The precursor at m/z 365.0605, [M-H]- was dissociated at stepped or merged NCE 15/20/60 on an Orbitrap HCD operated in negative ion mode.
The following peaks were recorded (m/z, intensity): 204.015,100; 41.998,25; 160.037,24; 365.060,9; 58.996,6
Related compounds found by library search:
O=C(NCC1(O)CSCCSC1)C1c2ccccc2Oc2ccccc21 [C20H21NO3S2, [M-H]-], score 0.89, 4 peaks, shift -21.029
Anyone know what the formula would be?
C14H17F3N2O2S2
Product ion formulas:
160.037 C7H5F3N-, 58.996 C2H3S-, 41.998 CNO-
Deduced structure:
O=C(NCC1(O)CSCCSC1)Nc1ccc(C(F)(F)F)cc1
